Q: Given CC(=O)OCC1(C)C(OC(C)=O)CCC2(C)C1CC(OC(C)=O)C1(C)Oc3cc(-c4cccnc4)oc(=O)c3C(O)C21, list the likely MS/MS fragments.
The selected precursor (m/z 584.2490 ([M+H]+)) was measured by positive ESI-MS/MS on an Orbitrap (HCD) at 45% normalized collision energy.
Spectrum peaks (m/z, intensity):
big peaks, > 30 %: 148.039	202.050	265.122. mid-size peaks, 5–30 %: 106.028	283.132	239.143	185.133	318.112	122.060	266.082.
